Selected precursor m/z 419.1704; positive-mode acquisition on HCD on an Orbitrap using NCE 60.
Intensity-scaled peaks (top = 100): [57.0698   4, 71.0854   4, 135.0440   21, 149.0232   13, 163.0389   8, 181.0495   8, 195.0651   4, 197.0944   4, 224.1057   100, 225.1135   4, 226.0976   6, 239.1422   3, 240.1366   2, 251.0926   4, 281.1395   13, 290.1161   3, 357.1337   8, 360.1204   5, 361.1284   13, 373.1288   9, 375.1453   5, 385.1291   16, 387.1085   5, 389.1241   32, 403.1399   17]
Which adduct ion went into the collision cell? [M+H]+
Neutral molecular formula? C23H22N4O4
Structure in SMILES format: COc1cc(C(=O)Nc2ccc(-c3cn4ccc(C)nc4n3)cc2)cc(OC)c1OC
